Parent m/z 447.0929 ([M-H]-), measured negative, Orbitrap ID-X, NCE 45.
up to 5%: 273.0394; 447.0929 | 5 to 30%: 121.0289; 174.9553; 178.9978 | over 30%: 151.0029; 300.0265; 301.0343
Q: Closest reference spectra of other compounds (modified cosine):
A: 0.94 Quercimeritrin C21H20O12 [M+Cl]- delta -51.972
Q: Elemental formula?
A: C21H20O11
Q: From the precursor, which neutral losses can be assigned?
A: C6H10O4 (an anhydro-deoxyhexose) to 301.0343
Q: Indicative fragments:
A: 151.0029 = flavonoid A-ring RDA ion (1,3A-)
Q: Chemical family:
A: Phenylpropanoids and polyketides > Flavonoids
Q: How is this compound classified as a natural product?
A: Shikimates and Phenylpropanoids; Flavonoids; Flavonols
Q: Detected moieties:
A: phenol, alcohol, glycoside, benzene ring
Q: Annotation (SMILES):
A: CC1OC(Oc2cc(O)c3c(=O)c(O)c(-c4ccc(O)c(O)c4)oc3c2)C(O)C(O)C1O
Q: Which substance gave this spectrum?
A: Vincetoxicoside B
